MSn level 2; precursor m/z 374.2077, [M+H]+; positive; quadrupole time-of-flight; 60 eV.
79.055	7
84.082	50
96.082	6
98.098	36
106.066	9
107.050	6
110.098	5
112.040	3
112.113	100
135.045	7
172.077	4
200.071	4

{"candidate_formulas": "C20H27N3O4 (+0.7 ppm), C13H24F5N7 (-2.4 ppm), C13H24FN9O3 (+4.8 ppm), C12H32ClN7O2S (-6.0 ppm); 52 CHNOPSFCl formulas within 10 ppm", "formula": "C20H27N3O4", "fragments": "112.113 C7H14N+; 98.098 C6H12N+; 84.082 C5H10N+", "smiles": "CCN1CCCC1CN1CC(C(=O)NC(C(=O)O)c2ccccc2)CC1=O"}
